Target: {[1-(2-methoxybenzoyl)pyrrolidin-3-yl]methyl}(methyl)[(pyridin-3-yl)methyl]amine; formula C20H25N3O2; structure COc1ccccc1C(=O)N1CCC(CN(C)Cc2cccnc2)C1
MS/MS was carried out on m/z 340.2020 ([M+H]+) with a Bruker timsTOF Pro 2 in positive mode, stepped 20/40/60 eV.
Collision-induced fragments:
mz	relative abundance
135.045	100
340.202	44
77.039	18
247.144	6
92.026	5
94.065	3
92.049	3
79.054	2
